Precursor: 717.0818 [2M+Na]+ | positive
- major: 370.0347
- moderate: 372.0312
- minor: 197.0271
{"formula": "C17H14FNO2S2", "instrument": "Bruker timsTOF Pro 2", "collision_energy": "40 eV", "ccs": "244.2"}
